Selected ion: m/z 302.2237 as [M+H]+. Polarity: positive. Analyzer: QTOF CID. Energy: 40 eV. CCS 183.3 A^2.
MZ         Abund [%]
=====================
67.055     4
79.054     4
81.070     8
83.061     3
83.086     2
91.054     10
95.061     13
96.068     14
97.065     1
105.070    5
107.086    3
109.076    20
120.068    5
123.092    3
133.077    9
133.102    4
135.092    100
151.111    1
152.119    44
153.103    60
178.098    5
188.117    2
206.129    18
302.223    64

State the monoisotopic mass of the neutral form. 301.2154
What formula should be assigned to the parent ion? C18H28N3O+
Fragment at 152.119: C8H14N3+
What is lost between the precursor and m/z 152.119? C10H14O
Formula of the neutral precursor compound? C18H27N3O
Structure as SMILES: Cc1cn2c(n1)CCC(NC(=O)C1CC1C1CCCCC1)C2
